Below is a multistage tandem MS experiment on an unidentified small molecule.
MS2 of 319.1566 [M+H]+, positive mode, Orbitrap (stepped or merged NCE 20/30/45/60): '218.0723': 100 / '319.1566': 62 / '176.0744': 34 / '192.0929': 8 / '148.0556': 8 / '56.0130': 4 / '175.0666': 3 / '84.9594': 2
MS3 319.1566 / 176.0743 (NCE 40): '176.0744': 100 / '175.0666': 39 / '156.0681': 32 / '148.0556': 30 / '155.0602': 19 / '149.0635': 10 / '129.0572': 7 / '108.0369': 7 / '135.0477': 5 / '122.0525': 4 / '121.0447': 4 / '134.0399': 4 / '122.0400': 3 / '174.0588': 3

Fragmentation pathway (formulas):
C16H20FN4O2+, minus C6H11N2O2 gives C10H9FN2+
Question: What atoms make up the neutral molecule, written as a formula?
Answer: C16H19FN4O2
Question: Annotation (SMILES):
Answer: c1cn(-c2ccc(CNC(=O)NC3(C)CCOC3)cc2F)cn1
